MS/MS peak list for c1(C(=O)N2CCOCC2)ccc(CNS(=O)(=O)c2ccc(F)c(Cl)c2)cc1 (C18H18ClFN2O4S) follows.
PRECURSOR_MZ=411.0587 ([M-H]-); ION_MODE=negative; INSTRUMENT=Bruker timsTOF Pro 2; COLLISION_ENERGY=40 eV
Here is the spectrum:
411.0601 ; intensité 0.30 "C18H17ClFN2O4S-"
192.9535 ; intensité 1.00 "C6H3ClFO2S-"
190.0881 ; intensité 0.13
128.9914 ; intensité 0.72 "C6H3ClF-"
64.9710 ; intensité 0.04 "HO2S-"
Ion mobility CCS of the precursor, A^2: 191.1
